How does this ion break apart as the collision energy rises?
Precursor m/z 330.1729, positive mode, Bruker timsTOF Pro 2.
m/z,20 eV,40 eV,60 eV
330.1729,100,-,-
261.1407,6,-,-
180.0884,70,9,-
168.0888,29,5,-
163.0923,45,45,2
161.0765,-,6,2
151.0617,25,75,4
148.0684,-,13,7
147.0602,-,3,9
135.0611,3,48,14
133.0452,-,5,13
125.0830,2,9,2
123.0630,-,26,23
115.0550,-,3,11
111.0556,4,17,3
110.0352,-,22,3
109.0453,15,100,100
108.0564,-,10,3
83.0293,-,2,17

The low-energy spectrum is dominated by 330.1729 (C17H21FN5O+), the high-energy spectrum by 109.0453 (C7H6F+).
adduct	[M+H]+
fragments	180.0884 C7H10N5O+; 168.0888 C6H10N5O+; 163.0923 C11H12F+; 151.0617 C6H7N4O+; 148.0684 C10H9F+; 135.0611 C9H8F+; 133.0452 C9H6F+; 111.0556 C5H7N2O+
formula	C17H20FN5O
smiles	O=C(NCC1(Cc2ccc(F)cc2)CC1)N1CCn2ncnc2C1
name	N-({1-[(4-fluorophenyl)methyl]cyclopropyl}methyl)-5H,6H,7H,8H-[1,2,4]triazolo[1,5-a]pyrazine-7-carboxamide
